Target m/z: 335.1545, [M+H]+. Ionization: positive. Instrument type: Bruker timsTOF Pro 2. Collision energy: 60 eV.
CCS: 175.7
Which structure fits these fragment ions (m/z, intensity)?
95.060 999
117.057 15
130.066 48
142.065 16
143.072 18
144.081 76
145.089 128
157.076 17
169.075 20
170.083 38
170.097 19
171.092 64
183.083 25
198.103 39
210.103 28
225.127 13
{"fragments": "145.089 C10H11N+; 144.081 C10H10N+; 95.060 C5H7N2+", "formula": "C16H22N4O2S", "rdbe": "8", "groups": "aniline nitrogen, sulfonamide, benzene ring, imidazole", "smiles": "CN(C)S(=O)(=O)c1ccc2c(c1)N(Cc1nccn1C)CCC2"}
